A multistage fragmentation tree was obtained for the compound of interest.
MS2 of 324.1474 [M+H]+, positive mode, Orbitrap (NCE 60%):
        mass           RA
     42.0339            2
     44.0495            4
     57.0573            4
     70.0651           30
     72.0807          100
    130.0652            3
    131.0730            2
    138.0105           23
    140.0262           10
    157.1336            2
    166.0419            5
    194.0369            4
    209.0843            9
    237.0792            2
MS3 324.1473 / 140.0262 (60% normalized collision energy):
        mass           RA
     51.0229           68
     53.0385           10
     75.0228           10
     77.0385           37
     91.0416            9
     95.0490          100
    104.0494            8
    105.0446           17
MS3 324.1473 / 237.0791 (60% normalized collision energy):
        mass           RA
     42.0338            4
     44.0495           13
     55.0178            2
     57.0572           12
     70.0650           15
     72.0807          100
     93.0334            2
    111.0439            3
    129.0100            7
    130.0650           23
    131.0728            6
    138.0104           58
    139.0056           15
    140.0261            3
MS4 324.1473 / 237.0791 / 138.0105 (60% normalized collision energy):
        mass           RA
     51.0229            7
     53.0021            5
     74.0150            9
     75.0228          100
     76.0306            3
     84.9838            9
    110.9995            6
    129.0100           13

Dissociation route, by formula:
C16H23ClN3O2+, minus C9H16N2O2 gives C7H7ClN+
C16H23ClN3O2+, minus C4H9NO gives C12H14ClN2O+, minus C5H9NO gives C7H5ClN+
FORMULA: C16H22ClN3O2
SMILES: CC(C)NC(=O)CN(C)C1CCN(c2ccccc2Cl)C1=O
